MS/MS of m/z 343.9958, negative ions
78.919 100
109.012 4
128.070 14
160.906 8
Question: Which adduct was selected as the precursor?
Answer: [M-H]-
Question: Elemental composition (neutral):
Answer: C13H16BrNO3S
Question: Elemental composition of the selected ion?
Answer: C13H15BrNO3S-
Question: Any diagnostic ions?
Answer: 78.919 = bromide
Question: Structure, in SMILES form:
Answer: O=C(O)C1CCN(C(=O)CCc2cc(Br)cs2)CC1
Question: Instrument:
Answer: Bruker timsTOF Pro 2
Question: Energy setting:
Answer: 60 eV
Question: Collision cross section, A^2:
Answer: 181.5
